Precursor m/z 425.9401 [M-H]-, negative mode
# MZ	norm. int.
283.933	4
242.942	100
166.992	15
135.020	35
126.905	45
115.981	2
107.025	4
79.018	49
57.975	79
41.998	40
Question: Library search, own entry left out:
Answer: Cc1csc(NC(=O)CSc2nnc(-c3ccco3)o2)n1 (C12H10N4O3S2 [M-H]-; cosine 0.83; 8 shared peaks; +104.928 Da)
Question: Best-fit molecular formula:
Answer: C14H10IN3O3S
Question: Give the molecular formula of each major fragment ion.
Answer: 166.992 C6H3N2O2S-; 135.020 C6H3N2O2-; 126.905 I-; 57.975 CNS-; 41.998 CNO-
Question: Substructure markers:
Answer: 126.905 = iodide; 41.998 = cyanate
Question: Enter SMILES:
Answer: O=C(CSc1nnc(-c2ccco2)o1)Nc1ccc(I)cc1
Question: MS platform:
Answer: Orbitrap ID-X
Question: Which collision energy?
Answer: NCE 60
